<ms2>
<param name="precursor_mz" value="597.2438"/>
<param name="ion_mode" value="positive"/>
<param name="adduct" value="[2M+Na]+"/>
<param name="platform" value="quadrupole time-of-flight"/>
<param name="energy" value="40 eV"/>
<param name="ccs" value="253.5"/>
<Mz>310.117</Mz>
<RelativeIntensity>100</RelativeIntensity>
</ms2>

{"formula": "C15H17N3O3", "fragments": "310.117 C15H17N3NaO3+", "rdbe": "9"}
